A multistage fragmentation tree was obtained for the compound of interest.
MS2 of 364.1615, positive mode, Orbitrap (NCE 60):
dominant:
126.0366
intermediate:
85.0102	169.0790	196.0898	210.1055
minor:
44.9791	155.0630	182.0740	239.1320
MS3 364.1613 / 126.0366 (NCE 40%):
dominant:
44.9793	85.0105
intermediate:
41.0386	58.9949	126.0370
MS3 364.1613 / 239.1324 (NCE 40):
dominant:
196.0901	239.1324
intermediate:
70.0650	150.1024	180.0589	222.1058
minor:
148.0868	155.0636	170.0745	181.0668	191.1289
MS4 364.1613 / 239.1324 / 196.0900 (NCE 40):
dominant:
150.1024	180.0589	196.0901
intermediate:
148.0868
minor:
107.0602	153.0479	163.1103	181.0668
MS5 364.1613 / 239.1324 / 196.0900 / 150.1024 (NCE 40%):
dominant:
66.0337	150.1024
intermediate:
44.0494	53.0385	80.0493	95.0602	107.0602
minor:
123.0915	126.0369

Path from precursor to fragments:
C17H26N5S2+, minus C11H18N4S gives C6H8NS+
C17H26N5S2+, minus C6H7NS gives C11H19N4S+, minus C2H5N gives C9H14N3S+, minus CH2S gives C8H12N3+
Adduct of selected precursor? [M+H]+
Formula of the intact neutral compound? C17H25N5S2
Translate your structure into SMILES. CSc1nc(C)c(C)c(N2CCN(Cc3sc(C)nc3C)CC2)n1
